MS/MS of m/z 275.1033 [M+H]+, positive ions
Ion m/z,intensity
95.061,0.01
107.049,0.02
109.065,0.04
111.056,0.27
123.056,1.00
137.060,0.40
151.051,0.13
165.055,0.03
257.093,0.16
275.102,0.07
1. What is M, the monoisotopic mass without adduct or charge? 274.0954
2. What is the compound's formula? C14H14N2O4
3. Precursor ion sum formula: C14H15N2O4+
4. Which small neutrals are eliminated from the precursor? H2O (water) to 257.093
5. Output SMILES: COc1cccc(OCC(=O)Nc2cccnc2O)c1
6. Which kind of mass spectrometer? Bruker timsTOF Pro 2
7. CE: 20 eV
8. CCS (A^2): 165.4
